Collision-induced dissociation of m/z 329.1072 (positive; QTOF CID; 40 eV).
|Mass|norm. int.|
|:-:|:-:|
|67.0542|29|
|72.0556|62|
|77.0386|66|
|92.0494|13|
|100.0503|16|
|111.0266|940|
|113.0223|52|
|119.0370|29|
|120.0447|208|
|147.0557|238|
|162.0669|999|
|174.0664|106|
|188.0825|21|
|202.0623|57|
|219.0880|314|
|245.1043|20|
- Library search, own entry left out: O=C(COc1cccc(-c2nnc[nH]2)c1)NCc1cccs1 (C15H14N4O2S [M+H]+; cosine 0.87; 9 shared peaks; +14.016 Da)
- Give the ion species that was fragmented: [M+H]+
- What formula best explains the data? C16H16N4O2S
- Best-matching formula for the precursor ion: C16H17N4O2S+
- Which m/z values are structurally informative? 77.0386 = phenyl
- Connectivity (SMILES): n1c[nH]c(-c2ccccc2OCC(=O)NC(C)c2cccs2)n1
